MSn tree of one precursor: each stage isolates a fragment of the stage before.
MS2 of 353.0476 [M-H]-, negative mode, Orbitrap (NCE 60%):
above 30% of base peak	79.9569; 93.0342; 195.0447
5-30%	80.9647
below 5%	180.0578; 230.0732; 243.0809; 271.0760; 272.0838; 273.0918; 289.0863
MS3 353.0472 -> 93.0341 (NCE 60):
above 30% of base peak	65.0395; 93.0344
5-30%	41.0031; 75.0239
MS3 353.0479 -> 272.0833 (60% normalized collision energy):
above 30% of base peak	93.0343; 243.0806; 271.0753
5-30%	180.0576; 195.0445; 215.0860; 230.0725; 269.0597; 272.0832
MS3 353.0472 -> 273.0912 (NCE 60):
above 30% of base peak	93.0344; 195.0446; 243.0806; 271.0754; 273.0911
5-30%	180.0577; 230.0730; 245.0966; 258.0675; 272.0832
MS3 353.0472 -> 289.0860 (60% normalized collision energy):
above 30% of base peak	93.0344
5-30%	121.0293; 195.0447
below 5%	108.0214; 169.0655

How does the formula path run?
C19H13O5S- -(C13H8O4S)-> C6H5O-
C19H13O5S- -(HO3S)-> C19H12O2-
C19H13O5S- -(O3S)-> C19H13O2-
1. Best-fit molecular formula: C19H14O5S
2. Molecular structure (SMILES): O=C1C=CC(=C(c2ccc(O)cc2)c2ccccc2S(=O)(=O)O)C=C1
